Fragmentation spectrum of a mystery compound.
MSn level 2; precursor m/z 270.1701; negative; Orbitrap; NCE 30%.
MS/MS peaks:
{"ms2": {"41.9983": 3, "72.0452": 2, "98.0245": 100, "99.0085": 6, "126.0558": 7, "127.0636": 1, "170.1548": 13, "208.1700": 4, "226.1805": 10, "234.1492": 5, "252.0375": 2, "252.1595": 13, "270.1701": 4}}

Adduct [M-H]- -> M = 270.1701 + 1.0073 = 271.1774 Da
Considering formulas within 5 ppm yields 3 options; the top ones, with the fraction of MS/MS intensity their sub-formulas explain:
C15H26FNS +1.4 ppm, 0%
C7H22FN7O3 +2.1 ppm, 2%
C14H25NO4 -3.6 ppm, 96%
The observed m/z 170.1548 matches C10H20NO-, which is contained in C14H25NO4 and absent from C7H22FN7O3.
C14H25NO4 explains the most fragment signal, so it is taken as the formula (-3.6 ppm, 3 rings plus double bonds).
Sub-formulas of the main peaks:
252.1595 C14H22NO3-, loss of water (H2O)
226.1805 C13H24NO2-, loss of carbon dioxide (CO2)
170.1548 C10H20NO-, loss of C4H4O3
126.0558 C6H8NO2-, loss of C8H16O2
98.0245 C4H4NO2-, loss of C10H20O2
Identified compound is 4-oxo-4-(3-oxodecan-2-ylamino)butanoic acid; C14H25NO4; C(=O)(O)CCC(=O)NC(C)C(=O)CCCCCCC
State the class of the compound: Fatty amides
